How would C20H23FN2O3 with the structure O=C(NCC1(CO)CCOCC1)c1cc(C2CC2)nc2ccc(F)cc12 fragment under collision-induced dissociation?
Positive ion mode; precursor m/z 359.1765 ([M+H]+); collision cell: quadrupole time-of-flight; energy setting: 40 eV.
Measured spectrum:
30-100% at m/z 187.080 [C12H10FN+] 359.177 [C20H24FN2O3+].
5-30% at m/z 186.072 [C12H9FN+] 188.088 [C12H11FN+] 204.083 214.067 [C13H9FNO+] 231.094 [C13H12FN2O+] 243.094 [C14H12FN2O+].
0-5% at m/z 185.065 [C12H8FN+] 216.082 [C13H11FNO+] 245.109 [C14H14FN2O+] 341.167 [C20H22FN2O2+].
CCS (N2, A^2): 191.4
